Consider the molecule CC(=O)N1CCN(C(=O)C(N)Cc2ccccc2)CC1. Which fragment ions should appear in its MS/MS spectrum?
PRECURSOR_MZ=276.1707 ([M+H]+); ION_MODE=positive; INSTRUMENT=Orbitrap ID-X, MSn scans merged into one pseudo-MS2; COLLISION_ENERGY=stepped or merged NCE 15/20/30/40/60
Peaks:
43.018: 7 C2H3O+
44.050: 15 C2H6N+
51.023: 10 C4H3+
53.039: 2 C4H5+
77.038: 15 C6H5+
86.060: 6 C4H8NO+
87.092: 32 C4H11N2+
91.054: 10 C7H7+
93.070: 8 C7H9+
95.049: 22 C6H7O+
103.054: 42 C8H7+
105.045: 4
112.076: 2 C6H10NO+
120.081: 100 C8H10N+
129.102: 42 C6H13N2O+
276.171: 77 C15H22N3O2+
